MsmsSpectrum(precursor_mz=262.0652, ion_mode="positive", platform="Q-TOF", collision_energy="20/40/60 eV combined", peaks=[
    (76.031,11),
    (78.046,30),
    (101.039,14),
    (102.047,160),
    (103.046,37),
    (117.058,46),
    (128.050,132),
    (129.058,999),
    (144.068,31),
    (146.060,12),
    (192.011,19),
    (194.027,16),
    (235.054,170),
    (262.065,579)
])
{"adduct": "[M+H]+", "formula": "C12H11N3O2S", "smiles": "O=S(=O)(NC(C)C#N)c1cccc2ncccc12"}
